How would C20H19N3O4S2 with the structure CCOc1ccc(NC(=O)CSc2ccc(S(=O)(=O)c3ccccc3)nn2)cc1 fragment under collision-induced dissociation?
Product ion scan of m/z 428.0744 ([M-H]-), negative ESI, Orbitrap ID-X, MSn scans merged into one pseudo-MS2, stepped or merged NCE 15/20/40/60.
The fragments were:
TALL, above 30% of base peak: 63.962 141.002 | MEDIUM, 5-30%: 93.035 118.030 173.043 265.011 325.052 354.092
